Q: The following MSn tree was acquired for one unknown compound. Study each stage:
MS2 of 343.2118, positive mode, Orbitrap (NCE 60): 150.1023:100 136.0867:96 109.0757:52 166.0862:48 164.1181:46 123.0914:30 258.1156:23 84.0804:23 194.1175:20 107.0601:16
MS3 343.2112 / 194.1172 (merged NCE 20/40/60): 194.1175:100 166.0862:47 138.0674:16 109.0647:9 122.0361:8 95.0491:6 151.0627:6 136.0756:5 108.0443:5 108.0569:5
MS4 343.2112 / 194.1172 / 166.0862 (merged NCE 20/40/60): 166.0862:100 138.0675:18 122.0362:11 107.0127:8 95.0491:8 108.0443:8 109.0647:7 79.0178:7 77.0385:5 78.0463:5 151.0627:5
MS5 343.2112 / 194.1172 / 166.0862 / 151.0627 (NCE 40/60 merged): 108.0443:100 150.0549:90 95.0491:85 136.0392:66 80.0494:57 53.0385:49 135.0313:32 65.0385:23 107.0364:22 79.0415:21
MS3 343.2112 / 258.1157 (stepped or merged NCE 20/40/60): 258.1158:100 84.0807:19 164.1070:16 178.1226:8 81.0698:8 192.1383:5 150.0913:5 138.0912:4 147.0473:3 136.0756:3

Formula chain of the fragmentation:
C19H27N4O2+, minus C8H11N3 gives C11H16NO2+, minus C2H4 gives C9H12NO2+, minus CH3 gives C8H9NO2+
{"adduct": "[M+H]+", "formula": "C19H26N4O2", "smiles": "COc1cc(OC)cc(N2CCCN(c3cc(C)nc(C)n3)CC2)c1"}
